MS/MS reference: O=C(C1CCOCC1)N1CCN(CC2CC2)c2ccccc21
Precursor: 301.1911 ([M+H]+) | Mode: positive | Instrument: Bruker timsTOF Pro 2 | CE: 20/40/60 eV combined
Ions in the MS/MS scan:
mass/charge	Relative intensity
85.0649	25
133.0767	27
134.0843	22
147.0923	31
188.1313	36
189.1390	100
301.1910	30
Ion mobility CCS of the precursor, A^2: 171.3
